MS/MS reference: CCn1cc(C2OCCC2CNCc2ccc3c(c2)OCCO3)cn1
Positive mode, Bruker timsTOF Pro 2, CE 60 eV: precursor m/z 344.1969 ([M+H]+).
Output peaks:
77.038 35 C6H5+
81.045 5 C4H5N2+
91.054 12 C7H7+
93.070 9 C7H9+
94.065 3 C6H8N+
103.054 6 C8H7+
105.033 17 C7H5O+
109.076 4 C6H9N2+
121.065 18 C8H9O+
121.076 3 C7H9N2+
123.044 45 C7H7O2+
131.049 11 C9H7O+
149.060 100 C9H9O2+
167.119 2 C9H15N2O+
